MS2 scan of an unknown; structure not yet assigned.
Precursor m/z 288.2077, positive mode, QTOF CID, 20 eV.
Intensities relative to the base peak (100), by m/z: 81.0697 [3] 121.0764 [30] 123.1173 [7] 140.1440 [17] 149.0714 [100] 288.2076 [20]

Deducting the [M+H]+ adduct from the precursor gives 288.2077 - 1.0073 = 287.2004 Da.
Formula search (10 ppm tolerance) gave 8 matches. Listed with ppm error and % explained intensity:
C14H26FN3O2 -1.7 ppm, 15%
C17H25N3O +2.3 ppm, 98%
C10H22FN9 +7.7 ppm, 34%
Looks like C17H25N3O is the answer: fragments fit, +2.3 ppm, RDBE 7.
Given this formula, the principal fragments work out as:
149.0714 C8H9N2O+, loss of C9H17N
140.1440 C9H18N+, loss of C8H8N2O
123.1173 C9H15+, loss of C8H11N3O
121.0764 C7H9N2+, loss of C10H17NO
All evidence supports C17H25N3O with the connectivity c1cc(CCC(=O)N2CC3(CCC3)C2C(C)C)nc(C)n1.
